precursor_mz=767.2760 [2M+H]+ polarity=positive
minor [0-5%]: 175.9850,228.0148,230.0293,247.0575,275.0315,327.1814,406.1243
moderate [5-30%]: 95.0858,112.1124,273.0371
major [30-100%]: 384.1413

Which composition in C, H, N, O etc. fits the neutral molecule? C17H25N3O3S2
Fragment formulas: 384.1413 C17H26N3O3S2+, 112.1124 C7H14N+, 95.0858 C7H11+
Connectivity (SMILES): O=C(NCC1CCN(S(=O)(=O)c2cccs2)C1)N1CC(CC2CC2)C1
Instrument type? Bruker timsTOF Pro 2
Which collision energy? stepped 20/40/60 eV
Collision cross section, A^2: 264.2
